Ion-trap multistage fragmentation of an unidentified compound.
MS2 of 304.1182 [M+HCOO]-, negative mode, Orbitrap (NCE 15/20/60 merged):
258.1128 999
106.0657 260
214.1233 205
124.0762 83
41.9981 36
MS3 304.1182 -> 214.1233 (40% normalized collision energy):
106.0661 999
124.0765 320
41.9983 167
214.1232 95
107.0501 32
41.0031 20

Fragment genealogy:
C16H18NO5- -(C2H2O4)-> C14H16NO-
What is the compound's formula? C15H17NO3. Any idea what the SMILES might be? Cc1ccc(NC(=O)C2C3CCCC32)cc1C(=O)O.
